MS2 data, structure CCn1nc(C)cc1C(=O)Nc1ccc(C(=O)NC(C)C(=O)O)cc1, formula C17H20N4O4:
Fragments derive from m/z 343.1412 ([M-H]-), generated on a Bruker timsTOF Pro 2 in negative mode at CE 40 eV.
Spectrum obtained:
- 81.046(61) = C4H5N2-
- 88.041(16) = C3H6NO2-
- 109.077(7) = C6H9N2-
- 118.029(55) = C7H4NO-
- 161.036(10) = C8H5N2O2-
- 187.052(7) = C10H7N2O2-
- 189.067(23) = C10H9N2O2-
- 199.075(9)
- 200.083(6) = C11H10N3O-
- 200.119(5) = C12H14N3-
- 228.115(100) = C13H14N3O-
- 253.110(11) = C14H13N4O-
- 256.110(7) = C14H14N3O2-
- 271.120(19) = C14H15N4O2-
- 297.137(8) = C16H17N4O2-
- 299.151(5) = C16H19N4O2-
Collision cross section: 201.9
